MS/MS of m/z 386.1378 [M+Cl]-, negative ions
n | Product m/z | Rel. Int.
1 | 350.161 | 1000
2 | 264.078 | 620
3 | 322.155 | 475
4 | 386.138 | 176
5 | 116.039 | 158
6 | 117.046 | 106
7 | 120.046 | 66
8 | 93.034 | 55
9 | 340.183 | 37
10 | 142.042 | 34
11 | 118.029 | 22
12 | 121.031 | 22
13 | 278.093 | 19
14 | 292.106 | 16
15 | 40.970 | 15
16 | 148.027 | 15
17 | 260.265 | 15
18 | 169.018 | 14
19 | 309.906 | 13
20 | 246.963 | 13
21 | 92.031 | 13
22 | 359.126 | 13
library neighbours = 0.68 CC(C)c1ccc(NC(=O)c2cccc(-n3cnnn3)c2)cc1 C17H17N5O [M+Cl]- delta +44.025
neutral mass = 351.1695
candidate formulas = C19H21N5O2 (-3.2 ppm), C14H27ClFN5S (+6.9 ppm), C16H24F3NO4 (+7.6 ppm), C14H26F5NOS (+8.2 ppm); 40 CHNOPSFCl formulas within 10 ppm
formula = C19H21N5O2
fragments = 350.161 C19H20N5O2-, 120.046 C7H6NO-, 93.034 C6H5O-
smiles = COc1ccc(C(NC(=O)c2cccc(-n3cnnn3)c2)C(C)C)cc1
name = N-[1-(4-methoxyphenyl)-2-methylpropyl]-3-(1H-1,2,3,4-tetrazol-1-yl)benzamide
instrument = Bruker timsTOF Pro 2
collision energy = stepped 20/40/60 eV
ccs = 256.9
